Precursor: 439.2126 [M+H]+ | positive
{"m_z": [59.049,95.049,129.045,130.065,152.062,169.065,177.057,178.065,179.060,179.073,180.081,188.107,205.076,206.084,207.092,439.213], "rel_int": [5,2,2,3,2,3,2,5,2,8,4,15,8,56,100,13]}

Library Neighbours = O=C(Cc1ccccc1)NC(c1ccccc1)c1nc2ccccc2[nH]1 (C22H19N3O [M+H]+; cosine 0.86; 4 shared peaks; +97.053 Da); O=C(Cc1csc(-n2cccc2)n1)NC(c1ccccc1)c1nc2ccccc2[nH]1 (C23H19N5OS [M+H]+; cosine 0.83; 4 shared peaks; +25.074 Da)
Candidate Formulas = C21H33F3O4S (+0.4 ppm), C27H26N4O2 (-0.6 ppm), C13H31N10O3PS (+3.3 ppm), C16H29ClF2N8O2 (-3.8 ppm), C19H33ClF2N4OS (+4.9 ppm); 72 CHNOPSFCl formulas within 5 ppm
Formula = C27H26N4O2
Diagnostic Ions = 130.065 = indolylmethyl (quinolinium)
Smiles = COCCn1cc(CC(=O)NC(c2ccccc2)c2nc3ccccc3[nH]2)c2ccccc21
Instrument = Orbitrap ID-X, MSn scans merged into one pseudo-MS2
Collision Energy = stepped or merged NCE 20/30/40/60
